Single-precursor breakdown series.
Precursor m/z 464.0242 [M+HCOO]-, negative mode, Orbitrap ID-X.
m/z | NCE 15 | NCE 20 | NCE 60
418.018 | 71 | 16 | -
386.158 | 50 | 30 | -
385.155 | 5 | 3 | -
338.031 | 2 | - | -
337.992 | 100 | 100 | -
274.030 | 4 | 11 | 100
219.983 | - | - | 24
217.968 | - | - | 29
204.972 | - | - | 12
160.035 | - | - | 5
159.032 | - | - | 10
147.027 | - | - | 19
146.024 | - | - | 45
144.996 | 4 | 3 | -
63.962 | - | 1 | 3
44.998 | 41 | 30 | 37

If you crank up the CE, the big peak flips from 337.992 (C11H13ClNO5S2-) to 274.030 (C11H13ClNO3S-).
- Main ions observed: 418.018 C16H17ClNO6S2-; 337.992 C11H13ClNO5S2-; 274.030 C11H13ClNO3S-; 219.983 C7H7ClNO3S-; 217.968 C7H5ClNO3S-; 204.972 C7H6ClO3S-
- Formula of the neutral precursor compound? C16H18ClNO6S2
- Identify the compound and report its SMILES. COc1ccc(S(=O)(=O)N2CCC(S(=O)(=O)Cc3ccco3)C2)cc1Cl
